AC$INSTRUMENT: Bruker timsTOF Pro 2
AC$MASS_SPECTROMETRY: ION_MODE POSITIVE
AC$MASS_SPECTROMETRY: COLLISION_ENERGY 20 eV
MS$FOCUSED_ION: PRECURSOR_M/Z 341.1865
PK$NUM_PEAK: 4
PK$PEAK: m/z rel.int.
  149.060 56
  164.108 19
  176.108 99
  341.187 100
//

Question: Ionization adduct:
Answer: [M+H]+
Question: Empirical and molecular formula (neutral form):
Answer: C20H24N2O3
Question: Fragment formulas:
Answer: 176.108 C11H14NO+, 164.108 C10H14NO+, 149.060 C9H9O2+
Question: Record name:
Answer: 2-(methoxymethyl)-N-{[2-(morpholin-4-yl)phenyl]methyl}benzamide
Question: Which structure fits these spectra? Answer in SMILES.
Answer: COCc1ccccc1C(=O)NCc1ccccc1N1CCOCC1
